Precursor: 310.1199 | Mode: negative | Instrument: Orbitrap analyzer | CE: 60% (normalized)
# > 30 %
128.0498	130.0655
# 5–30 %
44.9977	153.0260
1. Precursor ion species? [M+HCOO]-
2. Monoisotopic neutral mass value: 265.1215
3. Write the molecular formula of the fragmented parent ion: C17H16N3O3-
4. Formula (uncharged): C16H15N3O
5. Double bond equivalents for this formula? 11
6. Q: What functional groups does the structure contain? amide; nitrile; benzene ring; pyridine
7. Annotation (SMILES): Cc1ccncc1NC(=O)C(C)c1cccc(C#N)c1
